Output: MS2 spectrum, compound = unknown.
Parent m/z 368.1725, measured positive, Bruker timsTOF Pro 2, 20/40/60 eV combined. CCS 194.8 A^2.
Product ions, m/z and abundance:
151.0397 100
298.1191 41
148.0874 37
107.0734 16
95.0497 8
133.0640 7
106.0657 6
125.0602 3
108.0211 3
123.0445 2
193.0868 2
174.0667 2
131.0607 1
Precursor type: [M+H]+. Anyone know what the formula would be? C19H21N5O3. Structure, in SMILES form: COc1ccc(C(=O)Nc2cc(-n3cnnn3)ccc2C)c(OC(C)C)c1.
